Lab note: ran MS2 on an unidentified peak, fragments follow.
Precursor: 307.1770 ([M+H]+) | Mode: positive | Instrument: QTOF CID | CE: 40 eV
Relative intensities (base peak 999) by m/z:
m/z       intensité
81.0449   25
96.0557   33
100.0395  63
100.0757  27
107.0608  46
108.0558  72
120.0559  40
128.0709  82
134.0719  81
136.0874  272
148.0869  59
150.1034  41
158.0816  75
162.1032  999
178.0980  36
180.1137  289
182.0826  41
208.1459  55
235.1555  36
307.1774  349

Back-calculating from [M+H]+, 307.1770 - 1.0073 yields a neutral mass of 306.1697 Da.
Even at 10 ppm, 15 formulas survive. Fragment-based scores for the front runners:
C15H22N4O3 +1.7 ppm, 100%
C13H27N2O4P -3.7 ppm, 96%
C14H27ClN2O3 -4.2 ppm, 95%
C13H19FN8 -6.4 ppm, 88%
C13H21F3N4O +9.7 ppm, 88%
Since C15H22N4O3 explains more fragment intensity than any rival, it was chosen (+1.7 ppm, RDBE 7).
Fragment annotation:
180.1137 C9H14N3O+, loss of C6H9NO2
162.1032 C9H12N3+, loss of C6H11NO3
158.0816 C7H12NO3+, loss of C8H11N3
136.0874 C7H10N3+, loss of C8H13NO3
134.0719 C7H8N3+, loss of C8H15NO3
128.0709 C6H10NO2+, loss of C9H13N3O
108.0558 C5H6N3+, loss of C10H17NO3
Portions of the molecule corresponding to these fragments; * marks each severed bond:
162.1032 *CC(*)CN(CC)c1cccnn1
158.0816 *CN(CCO*)C1CCOC1=O
136.0874 *CN(CC)c1cccnn1
134.0719 *CN(CC)c1cccnn1
Formula C15H22N4O3 - structure CCN(CC1CN(C2CCOC2=O)CCO1)c1cccnn1.
